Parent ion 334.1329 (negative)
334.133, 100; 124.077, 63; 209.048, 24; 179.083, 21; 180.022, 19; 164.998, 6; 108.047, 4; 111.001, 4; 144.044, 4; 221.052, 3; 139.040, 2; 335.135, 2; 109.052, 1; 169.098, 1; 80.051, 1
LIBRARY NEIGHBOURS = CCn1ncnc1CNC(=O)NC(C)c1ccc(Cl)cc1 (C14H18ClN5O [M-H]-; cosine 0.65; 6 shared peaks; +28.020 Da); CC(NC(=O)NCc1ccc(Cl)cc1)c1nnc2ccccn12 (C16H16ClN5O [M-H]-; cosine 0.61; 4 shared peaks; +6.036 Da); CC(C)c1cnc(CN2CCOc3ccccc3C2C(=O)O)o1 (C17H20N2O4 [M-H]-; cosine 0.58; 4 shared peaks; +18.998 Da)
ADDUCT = [M-H]-
NEUTRAL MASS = 335.1401
FORMULA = C17H22ClN3O2
FRAGMENTS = 209.048 C10H10ClN2O-, 180.022 C9H7ClNO-, 179.083 C9H11N2O2-, 164.998 C8H4ClNO-, 144.044 C9H6NO-, 124.077 C7H10NO-, 111.001 C6H4Cl-, 108.047 C6H6NO-
SMILES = CC(NC(=O)NCc1nc(C(C)(C)C)co1)c1ccc(Cl)cc1
INSTRUMENT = Bruker timsTOF Pro 2
COLLISION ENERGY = stepped 20/40/60 eV
CCS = 190.3
